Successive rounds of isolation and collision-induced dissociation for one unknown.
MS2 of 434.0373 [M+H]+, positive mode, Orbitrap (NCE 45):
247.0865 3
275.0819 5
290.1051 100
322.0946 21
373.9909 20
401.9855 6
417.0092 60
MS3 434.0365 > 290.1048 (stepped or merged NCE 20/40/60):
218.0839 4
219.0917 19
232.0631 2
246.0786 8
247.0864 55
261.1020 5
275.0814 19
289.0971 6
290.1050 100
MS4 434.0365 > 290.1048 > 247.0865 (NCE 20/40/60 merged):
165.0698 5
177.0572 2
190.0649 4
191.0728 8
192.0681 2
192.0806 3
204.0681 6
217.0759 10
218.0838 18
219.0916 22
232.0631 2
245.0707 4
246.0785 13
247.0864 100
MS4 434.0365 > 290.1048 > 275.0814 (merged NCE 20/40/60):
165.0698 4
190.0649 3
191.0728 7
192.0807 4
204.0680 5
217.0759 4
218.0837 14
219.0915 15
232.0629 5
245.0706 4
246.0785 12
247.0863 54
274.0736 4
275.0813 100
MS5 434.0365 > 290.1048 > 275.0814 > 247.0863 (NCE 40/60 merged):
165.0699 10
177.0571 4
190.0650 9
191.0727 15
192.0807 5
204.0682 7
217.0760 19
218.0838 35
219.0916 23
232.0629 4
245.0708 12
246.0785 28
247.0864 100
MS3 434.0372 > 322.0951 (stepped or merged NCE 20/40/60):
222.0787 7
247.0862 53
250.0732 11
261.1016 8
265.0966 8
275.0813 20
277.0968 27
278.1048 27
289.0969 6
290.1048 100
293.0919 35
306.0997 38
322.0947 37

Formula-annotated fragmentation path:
C18H17IN3O2+ -(H3IN)-> C18H14N2O2+ -(C2H3O)-> C16H11N2O+
C18H17IN3O2+ -(H3IN)-> C18H14N2O2+ -(CH3)-> C17H11N2O2+ -(CO)-> C16H11N2O+
{"formula": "C18H16IN3O2", "smiles": "COc1cccc(Nc2c(C(N)=O)cnc3c(C)cc(I)cc23)c1"}
